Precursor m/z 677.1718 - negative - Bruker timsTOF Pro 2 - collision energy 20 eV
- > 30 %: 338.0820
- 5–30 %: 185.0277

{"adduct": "[2M-H]-", "formula": "C14H17N3O5S", "precursor_ion": "C28H33N6O10S2-", "groups": "carboxylic acid, methoxy, sulfonamide, benzene ring, pyrazole", "smiles": "COc1ccc(C)cc1S(=O)(=O)NC(C(=O)O)c1ccnn1C"}
